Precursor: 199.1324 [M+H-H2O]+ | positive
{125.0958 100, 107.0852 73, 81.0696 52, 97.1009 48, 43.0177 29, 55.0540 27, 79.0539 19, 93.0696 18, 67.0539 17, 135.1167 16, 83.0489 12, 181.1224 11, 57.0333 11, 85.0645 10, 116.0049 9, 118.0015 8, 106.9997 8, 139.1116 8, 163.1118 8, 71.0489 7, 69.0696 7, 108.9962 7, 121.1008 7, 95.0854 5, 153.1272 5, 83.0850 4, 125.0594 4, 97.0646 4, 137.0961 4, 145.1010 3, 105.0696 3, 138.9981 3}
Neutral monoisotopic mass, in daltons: 216.1362. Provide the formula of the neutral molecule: C11H20O4. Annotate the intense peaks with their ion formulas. 125.0958 C8H13O+; 107.0852 C8H11+; 81.0696 C6H9+. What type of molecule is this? Organoheterocyclic compounds > Oxolanes. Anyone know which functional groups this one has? carboxylic acid; alcohol. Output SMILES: CCC(O)CC1CCC(C(C)C(=O)O)O1. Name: Homononactinic acid. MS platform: Orbitrap ID-X. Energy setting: NCE 20%.
